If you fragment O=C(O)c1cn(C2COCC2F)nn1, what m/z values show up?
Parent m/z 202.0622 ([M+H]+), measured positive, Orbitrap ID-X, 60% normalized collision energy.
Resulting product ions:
# m/e,norm. int.,Ion
41.0384,100,C3H5+
89.0394,92,C4H6FO+
61.0445,84,C3H6F+
69.0331,30,C4H5O+
116.0503,25,
68.0127,20,
59.0289,10,C3H4F+
68.9967,9,
53.0019,7,C3HO+
55.0176,7,C3H3O+
69.0080,6,
74.0397,5,
53.0383,3,C4H5+
51.0227,3,C4H3+
43.0176,3,C2H3O+
42.0337,3,
